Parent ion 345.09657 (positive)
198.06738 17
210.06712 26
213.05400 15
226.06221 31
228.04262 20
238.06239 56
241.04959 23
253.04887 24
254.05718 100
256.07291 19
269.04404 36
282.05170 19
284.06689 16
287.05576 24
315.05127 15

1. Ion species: [M+H]+
2. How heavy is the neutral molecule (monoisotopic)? 344.0896
3. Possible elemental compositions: C18H16O7 (-0.9 ppm), C14H21ClN4S2 (-0.9 ppm), C13H13N8O2P (-1.8 ppm), C11H22ClN2O6P (-3.2 ppm); 51 CHNOPSFCl formulas within 5 ppm
4. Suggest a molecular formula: C18H16O7
5. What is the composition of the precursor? C18H17O7+
6. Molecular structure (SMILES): COc1c(O)c(C)cc2c1C(=O)c1c(cc(OC)c(OC)c1O)C2=O
7. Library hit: Obtusin
8. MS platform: Orbitrap ID-X
9. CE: NCE 60%
